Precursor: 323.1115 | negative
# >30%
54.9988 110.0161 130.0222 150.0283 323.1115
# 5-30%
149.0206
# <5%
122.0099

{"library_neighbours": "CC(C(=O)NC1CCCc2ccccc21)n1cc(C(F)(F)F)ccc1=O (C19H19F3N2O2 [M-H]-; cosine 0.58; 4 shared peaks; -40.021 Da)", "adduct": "[M-H]-", "formula": "C15H15F3N4O", "fragments": "150.0283 C4H3F3N3-; 130.0222 C4H2F2N3-; 110.0161 C4HFN3-", "groups": "amide; benzene ring; pyrazole; trifluoromethyl", "smiles": "Nc1cn(Cc2ccc(C(=O)NC3CC3)cc2)nc1C(F)(F)F", "instrument": "Orbitrap ID-X, MSn scans merged into one pseudo-MS2", "collision_energy": "merged NCE 20/30/40/60"}
